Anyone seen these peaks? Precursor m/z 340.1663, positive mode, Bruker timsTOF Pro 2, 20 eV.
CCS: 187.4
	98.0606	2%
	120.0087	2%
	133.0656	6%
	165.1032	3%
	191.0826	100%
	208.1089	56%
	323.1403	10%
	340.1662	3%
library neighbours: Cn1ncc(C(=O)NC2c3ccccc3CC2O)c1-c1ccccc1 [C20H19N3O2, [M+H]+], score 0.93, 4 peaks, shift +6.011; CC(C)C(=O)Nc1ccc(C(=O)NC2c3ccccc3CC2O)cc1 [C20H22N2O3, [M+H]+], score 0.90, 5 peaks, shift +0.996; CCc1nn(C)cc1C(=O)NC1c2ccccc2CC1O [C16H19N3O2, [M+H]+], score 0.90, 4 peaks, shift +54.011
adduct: [M+H]+
formula: C19H21N3O3
smiles: O=C(NC1c2ccccc2CC1O)c1c[nH]c(C(=O)N2CCCC2)c1
